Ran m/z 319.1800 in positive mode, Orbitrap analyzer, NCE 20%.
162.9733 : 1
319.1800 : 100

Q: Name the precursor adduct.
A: [M+H]+
Q: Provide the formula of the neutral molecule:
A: C21H22N2O
Q: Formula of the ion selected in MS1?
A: C21H23N2O+
Q: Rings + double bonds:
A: 12
